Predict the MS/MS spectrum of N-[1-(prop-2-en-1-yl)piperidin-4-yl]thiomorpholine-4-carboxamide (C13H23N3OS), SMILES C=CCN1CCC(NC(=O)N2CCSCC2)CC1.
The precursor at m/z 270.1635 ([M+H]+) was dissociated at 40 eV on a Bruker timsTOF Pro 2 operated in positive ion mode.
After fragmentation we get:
m/z 82.0655/12 87.0266/16 96.0812/18 122.0969/14 124.1125/100 125.0714/30 130.0323/46 167.1185/60
